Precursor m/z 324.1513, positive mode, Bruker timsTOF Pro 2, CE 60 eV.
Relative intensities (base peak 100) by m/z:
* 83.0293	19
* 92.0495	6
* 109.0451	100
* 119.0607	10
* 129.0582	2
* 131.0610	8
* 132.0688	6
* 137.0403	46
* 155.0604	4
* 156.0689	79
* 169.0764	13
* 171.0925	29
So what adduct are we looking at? [M+H]+
Assign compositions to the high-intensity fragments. 169.0764 C11H9N2+, 155.0604 C10H7N2+, 137.0403 C8H6FO+, 119.0607 C7H7N2+, 109.0451 C7H6F+
Annotation, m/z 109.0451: C7H6F+
Which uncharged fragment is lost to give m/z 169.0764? C8H10FNO
Anything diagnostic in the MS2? 109.0451 = fluorobenzyl
Write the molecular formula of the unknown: C19H18FN3O
Unsaturation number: 12
Common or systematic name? 2-[1-(3-fluoro-4-methylbenzoyl)pyrrolidin-2-yl]-1H-1,3-benzodiazole
SMILES: Cc1ccc(C(=O)N2CCCC2c2nc3ccccc3[nH]2)cc1F
